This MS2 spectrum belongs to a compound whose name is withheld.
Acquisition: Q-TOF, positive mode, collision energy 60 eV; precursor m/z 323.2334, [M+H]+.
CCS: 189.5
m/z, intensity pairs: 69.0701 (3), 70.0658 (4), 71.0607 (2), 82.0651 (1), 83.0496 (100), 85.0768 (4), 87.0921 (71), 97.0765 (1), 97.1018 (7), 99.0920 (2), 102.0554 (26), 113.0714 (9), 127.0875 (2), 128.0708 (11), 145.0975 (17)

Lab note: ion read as [M+H]+, so M = 323.2334 - 1.0073 = 322.2261 Da.
16 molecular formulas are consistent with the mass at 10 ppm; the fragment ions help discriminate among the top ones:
C18H30N2O3 +1.5 ppm, 100%
C12H31N6O2P +4.7 ppm, 100%
C11H27FN8O2 +6.3 ppm, 100%
C14H26N8O +9.8 ppm, 79%
Parsimony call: C18H30N2O3 (+1.5 ppm, RDBE 5) beats C12H31N6O2P, which covers the fragments equally but needs more heteroatom kinds.
Formulas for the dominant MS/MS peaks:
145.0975 C6H13N2O2+, loss of C12H18O
128.0708 C6H10NO2+, loss of C12H21NO
113.0714 C5H9N2O+, loss of C13H22O2
102.0554 C4H8NO2+, loss of C14H23NO
97.1018 C7H13+, loss of C11H18N2O3
87.0921 C4H11N2+, loss of C14H20O3
85.0768 C4H9N2+, loss of C14H22O3
83.0496 C5H7O+, loss of C13H24N2O2
70.0658 C4H8N+, loss of C14H23NO3
Candidate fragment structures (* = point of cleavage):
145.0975 *OCC(=O)N1CCN(*)CC1
97.1018 *C1CCCC(C)C1
87.0921 *N1CCN(*)CC1
85.0768 *N1CCN(*)CC1
Here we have 2-[(3-methylcyclohexyl)oxy]-1-[4-(2-methylcyclopropanecarbonyl)piperazin-1-yl]ethan-1-one, C18H30N2O3, whose SMILES is CC1CCCC(OCC(=O)N2CCN(C(=O)C3CC3C)CC2)C1.
